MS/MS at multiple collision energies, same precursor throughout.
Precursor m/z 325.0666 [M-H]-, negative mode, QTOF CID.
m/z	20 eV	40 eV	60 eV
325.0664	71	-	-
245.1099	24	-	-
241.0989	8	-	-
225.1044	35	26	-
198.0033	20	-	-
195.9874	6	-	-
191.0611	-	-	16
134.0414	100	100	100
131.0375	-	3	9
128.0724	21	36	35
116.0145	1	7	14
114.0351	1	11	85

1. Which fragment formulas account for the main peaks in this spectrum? 198.0033 C8H5FNO2S-; 134.0414 C8H5FN-; 128.0724 C6H10NO2-; 114.0351 C8H4N-
2. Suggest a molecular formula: C14H15FN2O4S
3. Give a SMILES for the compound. CC1CCC(C(=O)O)N1S(=O)(=O)Cc1cc(C#N)ccc1F
